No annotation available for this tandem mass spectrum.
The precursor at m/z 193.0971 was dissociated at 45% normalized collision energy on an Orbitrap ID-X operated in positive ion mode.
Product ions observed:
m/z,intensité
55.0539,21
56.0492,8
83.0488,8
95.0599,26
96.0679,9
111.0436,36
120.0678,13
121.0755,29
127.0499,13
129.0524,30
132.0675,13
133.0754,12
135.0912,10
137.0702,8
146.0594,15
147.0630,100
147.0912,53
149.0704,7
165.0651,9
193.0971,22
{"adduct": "[M+H-H2O]+", "formula": "C10H14N2O3", "smiles": "Cn1ccnc1C1OCCCC1C(=O)O"}
